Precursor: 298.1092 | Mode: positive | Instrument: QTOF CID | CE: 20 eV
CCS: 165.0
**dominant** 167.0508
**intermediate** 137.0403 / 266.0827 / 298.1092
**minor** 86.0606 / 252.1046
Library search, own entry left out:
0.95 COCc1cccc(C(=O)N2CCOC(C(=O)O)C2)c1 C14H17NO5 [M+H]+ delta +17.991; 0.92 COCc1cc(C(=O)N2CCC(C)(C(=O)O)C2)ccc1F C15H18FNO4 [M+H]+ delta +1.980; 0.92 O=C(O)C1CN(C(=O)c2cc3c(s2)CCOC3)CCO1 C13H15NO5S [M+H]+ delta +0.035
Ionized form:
[M+H]+
Molecule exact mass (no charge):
297.1013
Which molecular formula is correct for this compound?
C14H16FNO5
What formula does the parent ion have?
C14H17FNO5+
Peak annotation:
266.0827 C13H13FNO4+; 167.0508 C9H8FO2+; 137.0403 C8H6FO+
Best-matching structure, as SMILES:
COCc1cc(C(=O)N2CCOC(C(=O)O)C2)ccc1F
Library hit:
4-[4-fluoro-3-(methoxymethyl)benzoyl]morpholine-2-carboxylic acid
